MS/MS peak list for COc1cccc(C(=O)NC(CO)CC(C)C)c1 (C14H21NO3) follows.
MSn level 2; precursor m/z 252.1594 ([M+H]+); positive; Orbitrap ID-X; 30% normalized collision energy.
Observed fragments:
55.0540 101 C4H7+
83.0851 114 C6H11+
100.1116 42 C6H14N+
125.0593 59 C7H9O2+
135.0436 999 C8H7O2+
